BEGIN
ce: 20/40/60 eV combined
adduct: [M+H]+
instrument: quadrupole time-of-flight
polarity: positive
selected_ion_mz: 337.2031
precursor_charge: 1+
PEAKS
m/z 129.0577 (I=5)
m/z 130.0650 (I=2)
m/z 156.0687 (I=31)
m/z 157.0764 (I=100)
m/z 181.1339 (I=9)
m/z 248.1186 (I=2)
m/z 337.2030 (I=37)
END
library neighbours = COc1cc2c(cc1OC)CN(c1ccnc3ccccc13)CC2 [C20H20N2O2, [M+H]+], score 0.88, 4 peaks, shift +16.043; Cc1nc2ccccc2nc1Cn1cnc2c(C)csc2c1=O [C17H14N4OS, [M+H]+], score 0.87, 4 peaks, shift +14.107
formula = C20H24N4O
fragments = 181.1339 C10H17N2O+; 157.0764 C10H9N2+; 156.0687 C10H8N2+; 129.0577 C9H7N+
smiles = Cc1nn(C)c(C)c1C1OCCC1CNc1ccnc2ccccc12
